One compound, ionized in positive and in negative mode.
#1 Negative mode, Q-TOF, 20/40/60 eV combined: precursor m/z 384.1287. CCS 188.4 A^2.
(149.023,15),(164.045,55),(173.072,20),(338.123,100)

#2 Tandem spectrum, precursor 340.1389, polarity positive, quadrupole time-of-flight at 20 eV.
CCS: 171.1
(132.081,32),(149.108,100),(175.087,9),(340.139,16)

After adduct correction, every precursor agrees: 339.1305 from 384.1287 as [M+HCOO]-; 339.1316 from 340.1389 as [M+H]+.
Question: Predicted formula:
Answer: C15H16F3N5O
Question: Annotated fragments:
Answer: from the [M+H]+ precursor, 175.087 C10H11N2O+
Question: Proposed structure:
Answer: Cn1cc(NC(=O)NC2CCCc3cccnc32)c(C(F)(F)F)n1
Question: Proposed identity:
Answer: 3-[1-methyl-3-(trifluoromethyl)-1H-pyrazol-4-yl]-1-[(8S)-5,6,7,8-tetrahydroquinolin-8-yl]urea
